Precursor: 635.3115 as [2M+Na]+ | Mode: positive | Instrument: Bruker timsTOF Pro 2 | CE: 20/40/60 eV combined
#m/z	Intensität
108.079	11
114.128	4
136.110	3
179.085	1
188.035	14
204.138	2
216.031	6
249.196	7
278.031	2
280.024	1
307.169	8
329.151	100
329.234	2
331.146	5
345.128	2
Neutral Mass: 306.1613
Formula: C13H26N2O4S
Fragments: 329.151 C13H26N2NaO4S+, 216.031 C6H11NNaO4S+, 188.035 C5H11NNaO3S+, 114.128 C7H16N+, 108.079 C5H11NNa+
Groups: carboxylic acid; sulfonamide
Smiles: CCC(C)C(NS(=O)(=O)N(C)C1CCCCC1)C(=O)O
